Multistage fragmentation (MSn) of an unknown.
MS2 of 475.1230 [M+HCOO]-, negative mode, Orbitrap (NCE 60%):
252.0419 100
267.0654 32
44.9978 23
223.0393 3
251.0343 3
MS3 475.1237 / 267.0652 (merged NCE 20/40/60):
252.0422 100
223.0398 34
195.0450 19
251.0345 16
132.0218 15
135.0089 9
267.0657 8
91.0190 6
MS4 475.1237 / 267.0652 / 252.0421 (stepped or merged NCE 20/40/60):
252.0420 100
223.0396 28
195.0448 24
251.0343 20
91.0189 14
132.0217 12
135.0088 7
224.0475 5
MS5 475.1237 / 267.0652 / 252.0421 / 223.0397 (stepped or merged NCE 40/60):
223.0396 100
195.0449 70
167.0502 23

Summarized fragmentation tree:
C23H23O11-, minus C7H12O7 gives C16H11O4-, minus CH3 gives C15H8O4-, minus CHO gives C14H7O3-
Anyone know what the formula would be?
C22H22O9
What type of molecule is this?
Phenylpropanoids and polyketides > Isoflavonoids > Isoflavonoid O-glycosides
Structure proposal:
COc1ccc(-c2coc3cc(OC4OC(CO)C(O)C(O)C4O)ccc3c2=O)cc1
Give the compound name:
Ononin
